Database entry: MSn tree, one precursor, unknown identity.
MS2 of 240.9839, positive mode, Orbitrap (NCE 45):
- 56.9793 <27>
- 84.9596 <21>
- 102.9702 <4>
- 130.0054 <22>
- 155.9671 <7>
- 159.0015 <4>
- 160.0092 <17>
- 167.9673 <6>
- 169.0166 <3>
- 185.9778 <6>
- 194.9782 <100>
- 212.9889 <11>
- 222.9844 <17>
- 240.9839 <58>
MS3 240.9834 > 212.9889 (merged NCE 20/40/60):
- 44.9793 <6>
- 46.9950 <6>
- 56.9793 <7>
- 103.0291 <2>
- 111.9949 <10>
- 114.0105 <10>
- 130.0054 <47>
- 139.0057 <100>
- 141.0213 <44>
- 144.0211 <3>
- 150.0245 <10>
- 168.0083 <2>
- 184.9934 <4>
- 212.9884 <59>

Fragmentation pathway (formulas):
C9H6ClN2O2S+ -(CO)-> C8H6ClN2OS+
- Determine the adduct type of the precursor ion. [M+H]+
- Which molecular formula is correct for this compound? C9H5ClN2O2S
- Structure, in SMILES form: O=C(O)c1csc(-c2ncccc2Cl)n1
